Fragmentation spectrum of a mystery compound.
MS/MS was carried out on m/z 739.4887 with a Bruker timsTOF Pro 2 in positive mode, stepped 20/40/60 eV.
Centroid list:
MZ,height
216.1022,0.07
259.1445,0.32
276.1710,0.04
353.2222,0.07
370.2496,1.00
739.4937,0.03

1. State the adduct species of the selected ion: [2M+H]+
2. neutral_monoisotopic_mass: 369.2416
3. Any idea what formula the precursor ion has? C44H63N6O4+
4. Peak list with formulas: 370.2496 C22H32N3O2+, 353.2222 C22H29N2O2+, 276.1710 C15H22N3O2+, 259.1445 C15H19N2O2+, 216.1022 C13H14NO2+
5. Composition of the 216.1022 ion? C13H14NO2+
6. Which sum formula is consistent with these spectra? C22H31N3O2
7. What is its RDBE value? 9
8. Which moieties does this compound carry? amide; lactam; secondary amine; benzene ring; piperazine
9. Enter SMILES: O=C1CCCCN1Cc1ccc(C(=O)N2CCNC3(CCCCC3)C2)cc1
